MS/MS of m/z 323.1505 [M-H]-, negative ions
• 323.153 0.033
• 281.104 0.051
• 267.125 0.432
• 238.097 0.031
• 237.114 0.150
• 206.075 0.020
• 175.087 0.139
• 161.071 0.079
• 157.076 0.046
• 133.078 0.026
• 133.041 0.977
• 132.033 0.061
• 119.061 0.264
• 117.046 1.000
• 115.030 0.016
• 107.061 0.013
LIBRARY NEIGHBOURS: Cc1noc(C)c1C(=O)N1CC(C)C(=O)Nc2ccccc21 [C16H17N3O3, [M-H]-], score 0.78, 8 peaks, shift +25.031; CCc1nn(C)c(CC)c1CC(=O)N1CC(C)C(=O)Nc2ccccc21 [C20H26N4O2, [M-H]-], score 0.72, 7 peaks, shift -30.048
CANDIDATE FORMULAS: C15H24ClF3N2 (-0.7 ppm), C18H20N4O2 (-2.6 ppm), C10H21FN6O5 (+6.3 ppm), C17H25ClN2O2 (-8.3 ppm); 33 CHNOPSFCl formulas within 10 ppm
FORMULA: C18H20N4O2
FRAGMENTS: 267.125 C15H15N4O-, 237.114 C14H13N4-, 175.087 C10H11N2O-, 161.071 C9H9N2O-, 133.041 C7H5N2O-, 132.033 C7H4N2O-, 119.061 C7H7N2-, 117.046 C7H5N2-
GROUPS: amide; lactam; benzene ring; pyrazole
SMILES: CC1CN(C(=O)C2CC2c2cnn(C)c2)c2ccccc2NC1=O
INSTRUMENT: Bruker timsTOF Pro 2
COLLISION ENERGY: 40 eV
CCS: 182.2
